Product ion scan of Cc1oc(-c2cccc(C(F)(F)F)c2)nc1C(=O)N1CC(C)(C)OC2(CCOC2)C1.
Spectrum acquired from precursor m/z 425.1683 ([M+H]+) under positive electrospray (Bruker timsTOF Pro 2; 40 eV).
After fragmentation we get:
254.043 100 C12H7F3NO2+
83.050 13 C5H7O+
184.038 10 C9H5F3N+
272.054 5
212.033 4 C10H5F3NO+
136.113 3
226.048 2 C11H7F3NO+
CCS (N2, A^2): 192.9
